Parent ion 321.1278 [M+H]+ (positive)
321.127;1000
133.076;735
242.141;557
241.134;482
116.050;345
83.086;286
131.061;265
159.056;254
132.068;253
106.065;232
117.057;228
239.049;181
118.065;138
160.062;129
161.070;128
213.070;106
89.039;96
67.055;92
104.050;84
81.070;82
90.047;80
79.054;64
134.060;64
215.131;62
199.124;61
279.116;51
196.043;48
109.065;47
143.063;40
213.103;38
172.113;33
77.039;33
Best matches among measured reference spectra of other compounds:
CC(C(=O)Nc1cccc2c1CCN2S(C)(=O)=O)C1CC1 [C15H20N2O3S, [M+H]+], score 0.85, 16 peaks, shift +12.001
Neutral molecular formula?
C16H20N2O3S
Major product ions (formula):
242.141 C15H18N2O+, 241.134 C15H17N2O+, 159.056 C9H7N2O+, 133.076 C8H9N2+, 132.068 C8H8N2+, 131.061 C8H7N2+, 116.050 C8H6N+, 83.086 C6H11+
Structure, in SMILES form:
CS(=O)(=O)N1CCc2c(NC(=O)CC3C=CCC3)cccc21
Instrument:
Bruker timsTOF Pro 2
Collision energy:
20/40/60 eV combined
CCS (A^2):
177.9
